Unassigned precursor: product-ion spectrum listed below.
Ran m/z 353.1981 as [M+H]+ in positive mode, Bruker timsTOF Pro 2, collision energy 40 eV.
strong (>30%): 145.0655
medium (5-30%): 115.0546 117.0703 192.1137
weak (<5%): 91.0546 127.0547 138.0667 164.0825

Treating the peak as [M+H]+ leaves a neutral of 353.1981 - 1.0073 = 352.1908 Da.
For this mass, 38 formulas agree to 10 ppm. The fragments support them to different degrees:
C13H24N10S +0.6 ppm, 100%
C20H24N4O2 +2.5 ppm, 100%
C15H25ClN8 +5.0 ppm, 100%
Fragments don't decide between C20H24N4O2 and C13H24N10S here. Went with C20H24N4O2 (+2.5 ppm, RDBE 11).
Candidate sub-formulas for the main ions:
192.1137 C10H14N3O+, loss of C10H11NO
145.0655 C10H9O+, loss of C10H16N4O
117.0703 C9H9+, loss of C11H16N4O2
115.0546 C9H7+, loss of C11H18N4O2
Bond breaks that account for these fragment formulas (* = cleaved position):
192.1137 *C1CCCN(c2nccn(C)c2=O)C1
145.0655 *C(C)c1cc2ccccc2o1
Hence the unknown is CC(NC1CCCN(c2nccn(C)c2=O)C1)c1cc2ccccc2o1, corresponding to C20H24N4O2.
